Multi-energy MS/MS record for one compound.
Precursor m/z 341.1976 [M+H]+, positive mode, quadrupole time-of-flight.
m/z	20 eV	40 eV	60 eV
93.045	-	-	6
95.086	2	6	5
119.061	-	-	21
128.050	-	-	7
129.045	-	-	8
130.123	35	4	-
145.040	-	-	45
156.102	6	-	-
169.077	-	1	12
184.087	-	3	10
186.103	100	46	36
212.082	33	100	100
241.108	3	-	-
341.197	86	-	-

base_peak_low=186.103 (C11H12N3+); base_peak_high=212.082 (C12H10N3O+)
Assigned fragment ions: 212.082 C12H10N3O+, 186.103 C11H12N3+, 169.077 C11H9N2+, 145.040 C8H5N2O+, 130.123 C7H16NO+, 119.061 C7H7N2+
Which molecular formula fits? C19H24N4O2
Structure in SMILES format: Cc1ccnc(-c2ccc(NC(=O)NCCC3CCCCO3)cc2)n1
Compound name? 3-[4-(4-methylpyrimidin-2-yl)phenyl]-1-[2-(oxan-2-yl)ethyl]urea
